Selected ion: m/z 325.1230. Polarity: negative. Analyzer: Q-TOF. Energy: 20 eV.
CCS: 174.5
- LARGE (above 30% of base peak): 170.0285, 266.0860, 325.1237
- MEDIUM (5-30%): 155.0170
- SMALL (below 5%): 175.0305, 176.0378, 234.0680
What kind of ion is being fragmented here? [M-H]-. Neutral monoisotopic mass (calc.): 326.1300. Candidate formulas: C15H22N2O4S (+0.8 ppm), C11H22N2O9 (-6.9 ppm), C17H20F2O4 (-8.2 ppm); 53 CHNOPSFCl formulas within 10 ppm. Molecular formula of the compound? C15H22N2O4S. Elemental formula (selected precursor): C15H21N2O4S-. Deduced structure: NC(=O)CC(NS(=O)(=O)Cc1ccccc1)C1CCOCC1.
